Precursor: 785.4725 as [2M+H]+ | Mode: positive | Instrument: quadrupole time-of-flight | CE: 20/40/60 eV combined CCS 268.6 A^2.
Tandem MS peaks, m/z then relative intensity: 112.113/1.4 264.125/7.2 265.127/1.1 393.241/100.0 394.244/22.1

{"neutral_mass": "392.2325", "formula": "C22H28N6O", "precursor_ion": "C44H57N12O2+", "rdbe": "12", "groups": "tertiary amine; benzene ring; piperidine; pyrrolidine; pyrimidine", "smiles": "N1(c2cc(-c3ccccc3)nc3ncnn23)CCC(OCCN2CCCCC2)C1"}
